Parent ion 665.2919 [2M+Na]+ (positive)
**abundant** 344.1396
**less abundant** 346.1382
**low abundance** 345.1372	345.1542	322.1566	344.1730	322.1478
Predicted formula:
C16H23N3O2S
Which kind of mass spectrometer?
Bruker timsTOF Pro 2
Collision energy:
stepped 20/40/60 eV
Collision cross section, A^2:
260.6
